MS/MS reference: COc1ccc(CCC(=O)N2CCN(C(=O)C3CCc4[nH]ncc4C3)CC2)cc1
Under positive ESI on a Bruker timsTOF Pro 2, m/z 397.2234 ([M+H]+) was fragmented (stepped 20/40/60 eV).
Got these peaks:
strong (>30%): 87.092 [C4H11N2+] 121.072 249.160 [C14H21N2O2+] 397.225 [C22H29N4O3+]
medium (5-30%): 94.066 [C6H8N+] 235.156 [C12H19N4O+]
weak (<5%): 77.039 [C6H5+] 149.072 [C8H9N2O+]
CCS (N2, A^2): 185.9
